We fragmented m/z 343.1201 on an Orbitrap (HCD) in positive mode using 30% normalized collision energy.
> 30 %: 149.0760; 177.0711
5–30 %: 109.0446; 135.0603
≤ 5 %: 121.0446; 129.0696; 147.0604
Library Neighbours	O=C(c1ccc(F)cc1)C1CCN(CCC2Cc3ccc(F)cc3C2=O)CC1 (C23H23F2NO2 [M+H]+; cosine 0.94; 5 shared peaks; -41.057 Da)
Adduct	[M+H]+
Neutral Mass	342.1128
Formula	C17H15FN4O3
Fragments	149.0760 C10H10F+, 135.0603 C9H8F+, 129.0696 C10H9+, 121.0446 C8H6F+, 109.0446 C7H6F+
Smiles	c1cc(F)ccc1CC1(c2nc(-c3cn(C)c(=O)[nH]c3=O)no2)CC1
